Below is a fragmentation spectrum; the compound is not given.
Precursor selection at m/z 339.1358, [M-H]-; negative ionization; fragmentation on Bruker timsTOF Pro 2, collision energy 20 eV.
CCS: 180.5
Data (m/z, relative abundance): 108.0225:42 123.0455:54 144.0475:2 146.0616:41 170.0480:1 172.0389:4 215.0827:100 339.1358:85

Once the [M-H]- adduct is accounted for, M = 339.1358 + 1.0073 = 340.1431 Da.
My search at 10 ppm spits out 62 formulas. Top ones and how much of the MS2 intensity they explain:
C12H20N8O2S +0.2 ppm, 100%
C16H21FN2O5 -1.1 ppm, 100%
C19H20N2O4 +2.3 ppm, 100%
C13H21N6O3P +5.3 ppm, 100%
Coverage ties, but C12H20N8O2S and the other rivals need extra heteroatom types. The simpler C19H20N2O4 is right (+2.3 ppm; RDBE 11).
Given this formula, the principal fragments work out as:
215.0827 C12H11N2O2-, loss of C7H8O2
146.0616 C9H8NO-, loss of C10H11NO3
123.0455 C7H7O2-, loss of C12H12N2O2
108.0225 C6H4O2-, loss of C13H15N2O2
Substructure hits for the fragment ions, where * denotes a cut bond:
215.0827 *CCNC(=O)C1CC(=O)Nc2ccccc21
146.0616 *C1CC(=O)Nc2ccccc21
123.0455 *Oc1ccc(OC)cc1
108.0225 *Oc1ccc(O*)cc1
Formula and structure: C19H20N2O4; COc1ccc(OCCNC(=O)C2CC(=O)Nc3ccccc32)cc1
